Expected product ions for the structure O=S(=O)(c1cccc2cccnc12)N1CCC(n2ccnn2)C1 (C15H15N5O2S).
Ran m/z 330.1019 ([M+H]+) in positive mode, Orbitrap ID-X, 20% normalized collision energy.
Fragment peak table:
  Ion m/z    I(rel)
-------------------
  330.102       100
  194.027        10
  192.011        10
  160.021         8
  210.022         7
  261.069         6
  146.060         5
   69.057         4
  128.050         3
   68.049         3
  110.084         3
  178.032         2
